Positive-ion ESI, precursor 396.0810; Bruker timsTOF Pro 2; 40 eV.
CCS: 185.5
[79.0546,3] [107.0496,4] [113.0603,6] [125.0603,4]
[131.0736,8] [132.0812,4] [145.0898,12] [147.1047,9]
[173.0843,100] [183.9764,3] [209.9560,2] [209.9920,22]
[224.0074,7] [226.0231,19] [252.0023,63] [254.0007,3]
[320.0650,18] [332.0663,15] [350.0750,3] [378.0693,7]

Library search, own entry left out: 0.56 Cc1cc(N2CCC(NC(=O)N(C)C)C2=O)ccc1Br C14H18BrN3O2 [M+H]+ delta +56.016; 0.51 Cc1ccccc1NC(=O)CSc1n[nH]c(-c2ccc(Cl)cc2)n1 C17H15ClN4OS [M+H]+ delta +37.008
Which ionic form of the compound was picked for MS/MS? [M+H]+
Calculate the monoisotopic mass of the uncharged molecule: 395.0732
Which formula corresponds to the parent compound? C18H22BrNO4
Substructure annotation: carboxylic acid; amide; benzene ring; aryl bromide
Structural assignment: CC1(C)CN(C(=O)C2(CC(=O)O)CCOCC2)c2cc(Br)ccc21
State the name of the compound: 2-[4-(6-bromo-3,3-dimethyl-2,3-dihydro-1H-indole-1-carbonyl)oxan-4-yl]acetic acid
